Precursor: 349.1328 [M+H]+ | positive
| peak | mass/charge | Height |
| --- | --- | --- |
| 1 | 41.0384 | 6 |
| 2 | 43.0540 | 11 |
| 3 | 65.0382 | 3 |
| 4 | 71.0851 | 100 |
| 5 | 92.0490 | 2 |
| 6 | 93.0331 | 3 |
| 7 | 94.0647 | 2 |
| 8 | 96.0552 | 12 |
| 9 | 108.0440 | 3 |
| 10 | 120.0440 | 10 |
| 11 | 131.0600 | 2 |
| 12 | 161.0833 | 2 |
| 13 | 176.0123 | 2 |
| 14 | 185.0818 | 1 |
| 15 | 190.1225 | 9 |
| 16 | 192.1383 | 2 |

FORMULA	C16H20N4O3S
PRECURSOR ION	C16H21N4O3S+
GROUPS	amide, sulfonamide, benzene ring, pyrimidine
SMILES	CCC(C)(C)C(=O)Nc1ccc(S(=O)(=O)Nc2ncccn2)cc1
INSTRUMENT	Orbitrap ID-X
COLLISION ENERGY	NCE 60
